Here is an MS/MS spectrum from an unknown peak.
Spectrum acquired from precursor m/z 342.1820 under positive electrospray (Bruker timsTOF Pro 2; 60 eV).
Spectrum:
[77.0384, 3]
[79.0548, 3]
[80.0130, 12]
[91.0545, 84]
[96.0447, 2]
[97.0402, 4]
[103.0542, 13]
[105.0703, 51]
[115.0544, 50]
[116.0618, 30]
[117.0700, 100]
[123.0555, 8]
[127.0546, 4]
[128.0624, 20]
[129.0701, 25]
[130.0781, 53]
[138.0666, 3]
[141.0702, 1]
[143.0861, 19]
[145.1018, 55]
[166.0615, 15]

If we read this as [M+H]+, the neutral should be 342.1820 - 1.0073 = 341.1747 Da.
How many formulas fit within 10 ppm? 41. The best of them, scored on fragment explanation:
C12H23N9OS +0.3 ppm, 100%
C19H23N3O3 +2.3 ppm, 100%
C13H24N7O2P +5.3 ppm, 100%
Tied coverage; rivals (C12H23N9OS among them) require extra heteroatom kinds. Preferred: C19H23N3O3, +2.3 ppm, RDBE 10.
How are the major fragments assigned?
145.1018 C11H13+, loss of C8H11N3O3
130.0781 C10H10+, loss of C9H14N3O3
117.0700 C9H9+, loss of C10H15N3O3
105.0703 C8H9+, loss of C11H15N3O3
91.0545 C7H7+, loss of C12H17N3O3; benzyl/tropylium
Cleaved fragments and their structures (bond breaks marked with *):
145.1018 *C1CCCCc2ccccc21
130.0781 *CCCCc1ccccc1*
117.0700 *CCCc1ccccc1*
105.0703 *CCc1ccccc1*
What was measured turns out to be COCCn1nc(C(=O)NC2CCCCc3ccccc32)ccc1=O, i.e. C19H23N3O3.
